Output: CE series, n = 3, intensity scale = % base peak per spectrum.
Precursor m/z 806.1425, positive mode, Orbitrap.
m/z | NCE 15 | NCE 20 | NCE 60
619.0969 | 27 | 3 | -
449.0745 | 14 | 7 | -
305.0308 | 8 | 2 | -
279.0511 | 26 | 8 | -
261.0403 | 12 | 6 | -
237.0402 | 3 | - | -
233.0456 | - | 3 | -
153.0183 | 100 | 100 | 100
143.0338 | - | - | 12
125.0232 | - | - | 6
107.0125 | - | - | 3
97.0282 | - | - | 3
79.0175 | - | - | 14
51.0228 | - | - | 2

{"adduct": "[M+NH4]+", "fragments": "153.0183 C7H5O4+; 143.0338 C6H7O4+; 79.0175 C5H3O+", "formula": "C34H28O22", "name": "1,2,4,6-tetragalloylglucose", "smiles": "O=C(OCC1OC(OC(=O)c2cc(O)c(O)c(O)c2)C(OC(=O)c2cc(O)c(O)c(O)c2)C(O)C1OC(=O)c1cc(O)c(O)c(O)c1)c1cc(O)c(O)c(O)c1", "reported_from": "Punica granatum, Phyllanthus niruri, Phyllanthus emblica"}
